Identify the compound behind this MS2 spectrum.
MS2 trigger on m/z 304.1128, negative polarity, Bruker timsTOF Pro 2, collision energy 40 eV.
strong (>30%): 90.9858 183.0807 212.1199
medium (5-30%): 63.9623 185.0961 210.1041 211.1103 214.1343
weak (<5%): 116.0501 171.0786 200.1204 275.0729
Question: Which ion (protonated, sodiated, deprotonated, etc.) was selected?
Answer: [M-H]-
Question: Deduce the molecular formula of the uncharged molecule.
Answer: C15H19N3O2S
Question: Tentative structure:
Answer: CCC(c1ccccc1)c1nnc2n1CCS(=O)(=O)CC2
